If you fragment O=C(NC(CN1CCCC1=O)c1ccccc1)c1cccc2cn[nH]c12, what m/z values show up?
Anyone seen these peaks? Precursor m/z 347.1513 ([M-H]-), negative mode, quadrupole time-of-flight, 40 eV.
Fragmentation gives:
84.046:39[C4H6NO-] 116.038:3[C7H4N2-] 117.046:66[C7H5N2-] 159.057:86[C9H7N2O-] 232.088:3[C15H10N3-] 244.088:14[C16H10N3-] 246.068:3 249.090:7 262.098:100[C16H12N3O-]
